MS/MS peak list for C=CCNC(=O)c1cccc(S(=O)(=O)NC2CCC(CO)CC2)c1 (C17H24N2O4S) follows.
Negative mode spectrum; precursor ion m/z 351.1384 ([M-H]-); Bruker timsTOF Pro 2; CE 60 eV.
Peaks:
63.9629 14
64.9715 4
77.0417 2
78.9727 4
79.9825 12
92.0517 100
93.0357 2
126.0341 3
126.0396 2
156.0123 63
156.0193 9
CCS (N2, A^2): 192.4
